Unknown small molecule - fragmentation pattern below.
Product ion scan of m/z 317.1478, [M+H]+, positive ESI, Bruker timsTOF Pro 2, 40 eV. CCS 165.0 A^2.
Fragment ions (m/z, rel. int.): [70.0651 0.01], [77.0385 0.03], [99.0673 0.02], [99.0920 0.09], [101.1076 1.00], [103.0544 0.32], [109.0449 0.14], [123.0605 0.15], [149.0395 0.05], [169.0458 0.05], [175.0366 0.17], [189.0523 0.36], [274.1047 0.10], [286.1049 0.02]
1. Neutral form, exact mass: 316.1399
2. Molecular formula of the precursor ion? C15H20F3N2O2+
3. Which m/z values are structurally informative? 77.0385 = phenyl
4. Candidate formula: C15H19F3N2O2
5. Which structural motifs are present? amide; tertiary amine; benzene ring; piperazine; trifluoromethyl
6. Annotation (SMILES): CN1CCN(C(=O)CCc2ccccc2OC(F)(F)F)CC1
7. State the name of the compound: 1-(4-methylpiperazin-1-yl)-3-[2-(trifluoromethoxy)phenyl]propan-1-one
